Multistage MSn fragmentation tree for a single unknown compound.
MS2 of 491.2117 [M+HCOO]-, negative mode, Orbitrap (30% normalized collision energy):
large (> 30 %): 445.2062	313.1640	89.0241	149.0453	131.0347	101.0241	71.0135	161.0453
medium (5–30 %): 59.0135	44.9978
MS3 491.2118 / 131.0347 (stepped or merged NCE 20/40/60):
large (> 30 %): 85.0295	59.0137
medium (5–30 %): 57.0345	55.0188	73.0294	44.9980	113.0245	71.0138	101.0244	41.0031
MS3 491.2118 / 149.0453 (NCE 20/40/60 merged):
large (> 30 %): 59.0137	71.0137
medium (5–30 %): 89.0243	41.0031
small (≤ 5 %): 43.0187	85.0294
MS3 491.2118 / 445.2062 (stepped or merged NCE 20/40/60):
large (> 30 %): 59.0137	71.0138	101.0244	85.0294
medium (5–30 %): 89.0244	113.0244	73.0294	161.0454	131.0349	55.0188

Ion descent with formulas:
C22H35O12-, minus C17H28O8 gives C5H7O4-
C22H35O12-, minus C17H26O7 gives C5H9O5-
C22H35O12-, minus CH2O2 gives C21H33O10-
Identify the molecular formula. C21H34O10. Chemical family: Lipids and lipid-like molecules > Prenol lipids > Terpene glycosides. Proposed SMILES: CC1(C)C2CC=C(COC3OC(COC4OCC(O)C(O)C4O)C(O)C(O)C3O)C1C2. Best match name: [(1S,5R)-6,6-Dimethylbicyclo[3.1.1]hept-2-en-2-yl]methyl 6-O-alpha-L-arabinopyranosyl-beta-D-glucopyranoside.
